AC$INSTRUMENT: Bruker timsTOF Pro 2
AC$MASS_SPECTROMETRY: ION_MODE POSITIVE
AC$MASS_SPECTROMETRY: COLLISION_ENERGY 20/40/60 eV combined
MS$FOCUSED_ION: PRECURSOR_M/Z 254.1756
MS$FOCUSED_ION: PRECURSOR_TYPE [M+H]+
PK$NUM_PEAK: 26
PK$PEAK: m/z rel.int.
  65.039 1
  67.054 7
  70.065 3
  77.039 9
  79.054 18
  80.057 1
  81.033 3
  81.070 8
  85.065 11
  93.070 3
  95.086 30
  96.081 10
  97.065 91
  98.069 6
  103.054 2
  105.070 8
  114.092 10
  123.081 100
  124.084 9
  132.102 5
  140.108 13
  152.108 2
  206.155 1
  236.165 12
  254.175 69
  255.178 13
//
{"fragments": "236.165 C14H22NO2+, 140.108 C8H14NO+, 123.081 C8H11O+, 114.092 C6H12NO+, 97.065 C6H9O+, 95.086 C7H11+, 85.065 C5H9O+, 79.054 C6H7+", "neutral_losses": "H2O (water) to 236.165", "formula": "C14H23NO3", "groups": "amide, alcohol", "smiles": "C12(CCCC1)CC2C(=O)NCC1(O)CCOC1C", "name": "N-[(3-hydroxy-2-methyloxolan-3-yl)methyl]spiro[2.4]heptane-1-carboxamide"}
